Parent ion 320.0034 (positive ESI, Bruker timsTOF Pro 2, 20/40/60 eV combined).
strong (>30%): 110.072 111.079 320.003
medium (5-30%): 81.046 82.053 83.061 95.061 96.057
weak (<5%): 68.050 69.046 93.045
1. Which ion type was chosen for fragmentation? [M+H]+
2. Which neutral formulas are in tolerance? C19H7Cl2N (+1.8 ppm), C8H14ClNO6S2 (+3.2 ppm), C11H11Cl2N3O2S (+3.8 ppm); 68 CHNOPSFCl formulas within 10 ppm
3. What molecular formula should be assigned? C11H11Cl2N3O2S
4. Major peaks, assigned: 110.072 C5H8N3+, 83.061 C4H7N2+, 81.046 C4H5N2+
5. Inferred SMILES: CN(c1ccn(C)n1)S(=O)(=O)c1cccc(Cl)c1Cl
